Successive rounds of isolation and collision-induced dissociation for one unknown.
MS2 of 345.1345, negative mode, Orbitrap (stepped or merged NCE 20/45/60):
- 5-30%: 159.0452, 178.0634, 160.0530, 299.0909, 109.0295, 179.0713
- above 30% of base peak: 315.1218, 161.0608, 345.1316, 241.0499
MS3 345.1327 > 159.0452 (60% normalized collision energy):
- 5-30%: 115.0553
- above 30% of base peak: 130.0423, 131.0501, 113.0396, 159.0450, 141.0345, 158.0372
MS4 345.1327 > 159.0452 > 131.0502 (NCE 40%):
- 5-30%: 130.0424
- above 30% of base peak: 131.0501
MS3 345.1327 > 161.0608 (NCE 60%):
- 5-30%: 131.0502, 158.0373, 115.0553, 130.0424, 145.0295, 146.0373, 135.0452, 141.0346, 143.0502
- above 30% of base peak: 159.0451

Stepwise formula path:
C19H21O6- -(C9H14O4)-> C10H7O2- -(CO)-> C9H7O-
C19H21O6- -(C9H12O4)-> C10H9O2-
Adduct: [M-H]-
Formula: C19H22O6
Smiles: COc1cc(CC2COC(c3ccc(O)c(O)c3)C2CO)ccc1O
Name: Taxiresinol
Main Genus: Taxus
